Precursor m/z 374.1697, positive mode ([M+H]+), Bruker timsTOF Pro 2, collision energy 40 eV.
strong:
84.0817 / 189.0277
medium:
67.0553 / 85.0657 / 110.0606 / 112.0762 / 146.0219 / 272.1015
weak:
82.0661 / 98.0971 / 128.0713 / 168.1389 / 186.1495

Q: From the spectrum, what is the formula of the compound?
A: C17H22F3N3O3
Q: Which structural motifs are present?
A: urea, pyridine, piperidine, trifluoromethyl
Q: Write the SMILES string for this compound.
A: O=C(Nc1cc(C(F)(F)F)ccn1)N1CCC(OCC2CCCO2)CC1
